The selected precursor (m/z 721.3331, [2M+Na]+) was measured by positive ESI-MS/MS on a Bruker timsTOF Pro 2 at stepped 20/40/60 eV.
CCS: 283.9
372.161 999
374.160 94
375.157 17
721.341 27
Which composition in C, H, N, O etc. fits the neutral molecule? C19H27NO3S
